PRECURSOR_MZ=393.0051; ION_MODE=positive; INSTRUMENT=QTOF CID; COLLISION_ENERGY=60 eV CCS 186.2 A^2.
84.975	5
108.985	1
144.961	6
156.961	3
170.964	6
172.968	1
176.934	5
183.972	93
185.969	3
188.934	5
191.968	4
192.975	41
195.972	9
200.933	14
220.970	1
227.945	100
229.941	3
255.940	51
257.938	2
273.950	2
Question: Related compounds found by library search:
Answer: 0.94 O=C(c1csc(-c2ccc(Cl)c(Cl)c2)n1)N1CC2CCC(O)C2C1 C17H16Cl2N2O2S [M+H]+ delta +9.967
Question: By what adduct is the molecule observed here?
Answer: [M+H]+
Question: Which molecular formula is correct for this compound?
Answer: C15H12Cl2F2N2O2S
Question: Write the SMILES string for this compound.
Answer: O=C(c1csc(-c2ccc(Cl)c(Cl)c2)n1)N1CCC(OC(F)F)C1
